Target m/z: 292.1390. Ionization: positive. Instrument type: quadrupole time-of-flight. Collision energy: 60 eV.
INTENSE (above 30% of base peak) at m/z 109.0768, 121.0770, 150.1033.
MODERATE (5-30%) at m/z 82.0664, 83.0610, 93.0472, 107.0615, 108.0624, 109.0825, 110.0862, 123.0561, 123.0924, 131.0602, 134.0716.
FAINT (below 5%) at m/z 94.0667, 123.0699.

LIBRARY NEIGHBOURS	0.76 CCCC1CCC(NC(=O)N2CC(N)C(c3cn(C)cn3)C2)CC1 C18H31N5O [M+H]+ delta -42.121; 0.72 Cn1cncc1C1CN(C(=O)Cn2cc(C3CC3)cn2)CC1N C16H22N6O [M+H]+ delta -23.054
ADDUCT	[M+H]+
NEUTRAL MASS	291.1307
FORMULA	C11H16F3N5O
FRAGMENTS	131.0602 C8H7N2+; 123.0561 C6H7N2O+; 83.0610 C4H7N2+
SMILES	Cn1cnc(C2CN(C(=O)NCC(F)(F)F)CC2N)c1
